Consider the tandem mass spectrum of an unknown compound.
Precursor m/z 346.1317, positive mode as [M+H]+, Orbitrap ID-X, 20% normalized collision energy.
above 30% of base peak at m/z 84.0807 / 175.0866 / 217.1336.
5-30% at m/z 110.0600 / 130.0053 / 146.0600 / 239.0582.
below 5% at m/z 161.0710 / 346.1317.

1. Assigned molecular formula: C18H20ClN3O2
2. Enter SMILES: Cc1cccc(NC(=O)N2CCC(Oc3ccc(Cl)cn3)CC2)c1
